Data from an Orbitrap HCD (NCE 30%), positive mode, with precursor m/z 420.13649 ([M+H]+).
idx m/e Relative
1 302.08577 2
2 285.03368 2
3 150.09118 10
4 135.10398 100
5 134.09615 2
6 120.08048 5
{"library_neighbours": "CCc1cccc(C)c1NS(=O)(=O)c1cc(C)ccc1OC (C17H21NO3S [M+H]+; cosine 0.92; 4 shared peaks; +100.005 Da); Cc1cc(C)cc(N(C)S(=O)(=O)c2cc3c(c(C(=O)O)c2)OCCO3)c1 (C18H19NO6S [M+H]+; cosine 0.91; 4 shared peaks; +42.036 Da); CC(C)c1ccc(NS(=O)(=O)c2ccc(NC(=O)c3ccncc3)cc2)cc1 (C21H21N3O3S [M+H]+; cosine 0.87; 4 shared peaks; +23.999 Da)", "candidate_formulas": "C23H21N3O3S (-2.7 ppm), C12H24Cl2F5N5O (+3.4 ppm), C11H18F5N9OS (+4.0 ppm); 96 CHNOPSFCl formulas within 5 ppm", "formula": "C23H21N3O3S", "fragments": "135.10398 C9H13N+; 120.08048 C8H10N+", "rdbe": "15", "smiles": "n1c(-c2ccccc2)noc1-c1ccccc1S(=O)(=O)N(C)c1ccccc1CC", "name": "N-(2-ETHYLPHENYL)-N-METHYL-2-(3-PHENYL-1,2,4-OXADIAZOL-5-YL)BENZENE-1-SULFONAMIDE"}
